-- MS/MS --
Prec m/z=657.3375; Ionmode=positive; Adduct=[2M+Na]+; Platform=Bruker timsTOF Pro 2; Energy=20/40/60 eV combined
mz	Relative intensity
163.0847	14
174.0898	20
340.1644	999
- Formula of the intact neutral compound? C17H23N3O3
- Give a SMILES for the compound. CC(C)(C)c1cc(NC(=O)NC(CO)Cc2ccccc2)no1
